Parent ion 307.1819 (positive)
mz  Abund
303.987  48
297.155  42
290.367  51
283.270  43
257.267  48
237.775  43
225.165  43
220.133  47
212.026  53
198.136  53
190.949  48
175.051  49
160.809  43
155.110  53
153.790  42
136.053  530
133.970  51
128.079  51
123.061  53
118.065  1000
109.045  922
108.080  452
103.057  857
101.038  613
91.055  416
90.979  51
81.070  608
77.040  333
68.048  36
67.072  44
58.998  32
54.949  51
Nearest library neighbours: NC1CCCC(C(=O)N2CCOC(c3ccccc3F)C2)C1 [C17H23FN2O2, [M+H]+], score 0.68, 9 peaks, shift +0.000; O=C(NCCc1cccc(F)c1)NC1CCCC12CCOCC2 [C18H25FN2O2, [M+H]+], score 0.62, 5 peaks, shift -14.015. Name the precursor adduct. [M+H]+. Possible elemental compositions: C17H23FN2O2 (+0.9 ppm), C10H23FN8S (-1.4 ppm), C19H27ClO (-1.4 ppm), C7H21F3N8O2 (+2.2 ppm), C12H26N4O3S (+6.7 ppm); 17 CHNOPSFCl formulas within 10 ppm. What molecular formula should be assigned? C17H23FN2O2. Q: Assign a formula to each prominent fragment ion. 118.065 C8H8N+, 109.045 C7H6F+, 108.080 C7H10N+, 101.038 C8H5+, 81.070 C6H9+. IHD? 7. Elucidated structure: NC1CCCC(C(=O)N2CCOC(c3cccc(F)c3)C2)C1. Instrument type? Bruker timsTOF Pro 2. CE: 60 eV. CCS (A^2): 252.5.
